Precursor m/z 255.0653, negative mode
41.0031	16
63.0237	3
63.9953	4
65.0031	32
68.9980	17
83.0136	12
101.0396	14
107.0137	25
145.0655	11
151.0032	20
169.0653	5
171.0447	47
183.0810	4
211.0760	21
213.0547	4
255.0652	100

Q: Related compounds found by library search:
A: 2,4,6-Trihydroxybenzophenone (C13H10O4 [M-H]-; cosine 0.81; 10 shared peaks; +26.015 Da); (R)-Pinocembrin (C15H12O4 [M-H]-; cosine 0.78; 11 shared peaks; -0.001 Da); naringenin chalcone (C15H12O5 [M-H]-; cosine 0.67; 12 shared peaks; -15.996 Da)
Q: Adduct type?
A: [M-H]-
Q: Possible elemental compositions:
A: C10H12F4O3 (+1.2 ppm), C7H16N2O6S (-1.3 ppm), C8H9FN6O3 (+2.2 ppm), C13H14F2OS (-3.0 ppm), C15H12O4 (-3.8 ppm); 16 CHNOPSFCl formulas within 5 ppm
Q: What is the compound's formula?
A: C15H12O4
Q: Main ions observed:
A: 211.0760 C14H11O2-; 151.0032 C7H3O4-; 107.0137 C6H3O2-; 101.0396 C8H5-; 63.0237 C5H3-
Q: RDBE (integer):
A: 10
Q: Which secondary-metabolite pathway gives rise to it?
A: Shikimates and Phenylpropanoids / Flavonoids / Chalcones
Q: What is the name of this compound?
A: Pinocembrin chalcone
Q: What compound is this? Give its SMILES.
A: O=C(C=Cc1ccccc1)c1c(O)cc(O)cc1O
Q: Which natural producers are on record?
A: Populus szechuanica, Populus laurifolia, among others
Q: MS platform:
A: Orbitrap ID-X, MSn scans merged into one pseudo-MS2
Q: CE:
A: merged NCE 20/40/45/60
